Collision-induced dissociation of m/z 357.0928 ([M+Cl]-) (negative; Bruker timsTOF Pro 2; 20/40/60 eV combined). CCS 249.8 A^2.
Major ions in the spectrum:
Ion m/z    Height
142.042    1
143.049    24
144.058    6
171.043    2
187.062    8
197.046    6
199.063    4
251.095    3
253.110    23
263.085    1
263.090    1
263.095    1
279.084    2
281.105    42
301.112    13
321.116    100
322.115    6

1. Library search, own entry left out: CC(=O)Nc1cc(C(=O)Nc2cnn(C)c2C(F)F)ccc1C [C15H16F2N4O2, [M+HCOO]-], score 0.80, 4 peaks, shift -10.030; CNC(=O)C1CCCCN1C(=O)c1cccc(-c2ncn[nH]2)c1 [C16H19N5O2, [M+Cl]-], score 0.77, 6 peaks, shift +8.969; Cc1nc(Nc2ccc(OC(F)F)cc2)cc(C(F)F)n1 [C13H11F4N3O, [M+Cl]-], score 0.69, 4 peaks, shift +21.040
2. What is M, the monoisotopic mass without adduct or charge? 322.1241
3. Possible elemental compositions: C10H16F6N4O (+1.8 ppm), C15H16F2N4O2 (-2.3 ppm), C16H20FN2O2P (-3.9 ppm), C10H22ClF3N4S (+8.8 ppm); 52 CHNOPSFCl formulas within 10 ppm
4. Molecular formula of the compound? C15H16F2N4O2
5. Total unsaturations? 9
6. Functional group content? amide; alcohol; benzene ring; piperidine
7. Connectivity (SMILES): O=C(c1cccc(-c2ncn[nH]2)c1)N1CCC(O)(C(F)F)CC1
